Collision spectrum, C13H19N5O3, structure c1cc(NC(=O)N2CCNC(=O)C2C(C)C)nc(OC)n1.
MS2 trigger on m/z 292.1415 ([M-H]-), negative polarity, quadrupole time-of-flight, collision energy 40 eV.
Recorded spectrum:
- HIGH (over 30%): 124.0517 [C5H6N3O-] / 150.0313 [C6H4N3O2-] / 233.0688 [C10H9N4O3-] / 112.0770 [C6H10NO-]
- MID (5 to 30%): 141.1037 [C7H13N2O-] / 109.0282 [C6H5O2-] / 139.0877 [C7H11N2O-] / 135.0075 / 92.0256 [C4H2N3-]
- LOW (up to 5%): 248.0919 [C11H12N4O3-] / 85.0656 [C5H9O-] / 190.0608 [C9H8N3O2-]
CCS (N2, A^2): 171.6
